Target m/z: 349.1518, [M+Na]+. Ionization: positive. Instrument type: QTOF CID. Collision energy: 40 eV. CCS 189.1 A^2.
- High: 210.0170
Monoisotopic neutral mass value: 326.1630. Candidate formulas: C11H26N4O5S (+0.6 ppm), C19H22N2O3 (-1.4 ppm), C13H28Cl2N4O (-4.4 ppm); 41 CHNOPSFCl formulas within 10 ppm. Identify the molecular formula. C19H22N2O3. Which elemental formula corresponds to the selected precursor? C19H22N2NaO3+. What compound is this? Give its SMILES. CC1CC2CCCCC2N1C(=O)c1ccc(-c2ccco2)[nH]c1=O. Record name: 6-(furan-2-yl)-3-(2-methyl-octahydro-1H-indole-1-carbonyl)-1,2-dihydropyridin-2-one.
